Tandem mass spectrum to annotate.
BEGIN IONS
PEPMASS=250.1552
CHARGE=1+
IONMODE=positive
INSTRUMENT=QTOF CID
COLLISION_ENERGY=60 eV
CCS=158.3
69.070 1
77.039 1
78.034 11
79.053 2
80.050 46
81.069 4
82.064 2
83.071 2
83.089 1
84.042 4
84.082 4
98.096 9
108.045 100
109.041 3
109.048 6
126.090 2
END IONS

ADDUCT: [M+H]+
FORMULA: C13H19N3O2
GROUPS: amide, lactam
SMILES: Cc1cc[nH]c1C(=O)NC1CCC(=O)NC1(C)C
NAME: N-(2,2-dimethyl-6-oxopiperidin-3-yl)-3-methyl-1H-pyrrole-2-carboxamide
